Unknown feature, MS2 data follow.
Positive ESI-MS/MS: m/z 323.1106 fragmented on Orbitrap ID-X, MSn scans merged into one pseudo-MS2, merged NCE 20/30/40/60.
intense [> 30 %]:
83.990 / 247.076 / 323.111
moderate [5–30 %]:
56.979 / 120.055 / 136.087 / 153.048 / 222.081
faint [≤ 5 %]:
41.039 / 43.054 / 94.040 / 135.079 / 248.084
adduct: [M+H]+
formula: C13H18N6S2
smiles: CCCSCc1nnc2sc(-c3cc(C(C)C)[nH]n3)nn12
